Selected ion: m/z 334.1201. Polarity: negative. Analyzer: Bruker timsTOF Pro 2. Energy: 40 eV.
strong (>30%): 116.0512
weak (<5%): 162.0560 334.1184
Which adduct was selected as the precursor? [M-H]-. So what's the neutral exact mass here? 335.1270. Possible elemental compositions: C19H17N3O3 (+1.1 ppm), C15H21F3NO2P (+3.5 ppm), C9H15F6N7 (-5.8 ppm); 60 CHNOPSFCl formulas within 10 ppm. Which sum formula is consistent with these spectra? C19H17N3O3. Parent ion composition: C19H16N3O3-. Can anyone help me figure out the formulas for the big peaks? 116.0512 C8H6N-. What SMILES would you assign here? c1cc(N2CCOC2=O)ccc1CNC(=O)c1cc2ccccc2[nH]1. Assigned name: N-{[4-(2-oxo-1,3-oxazolidin-3-yl)phenyl]methyl}-1H-indole-2-carboxamide.
